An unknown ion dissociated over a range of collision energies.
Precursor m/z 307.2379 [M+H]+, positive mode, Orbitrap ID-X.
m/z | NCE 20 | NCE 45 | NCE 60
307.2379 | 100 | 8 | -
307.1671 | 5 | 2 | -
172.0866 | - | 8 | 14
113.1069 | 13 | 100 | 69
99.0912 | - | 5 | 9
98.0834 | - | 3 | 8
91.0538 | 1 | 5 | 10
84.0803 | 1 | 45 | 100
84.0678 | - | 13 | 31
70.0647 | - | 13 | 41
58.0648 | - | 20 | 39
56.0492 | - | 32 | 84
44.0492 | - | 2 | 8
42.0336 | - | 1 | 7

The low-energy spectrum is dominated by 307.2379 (C18H31N2O2+), the high-energy spectrum by 84.0803 (C5H10N+).
{"formula": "C18H30N2O2", "smiles": "Cc1ccc(C(C)C)c(OCCOCCN2CCNCC2)c1"}
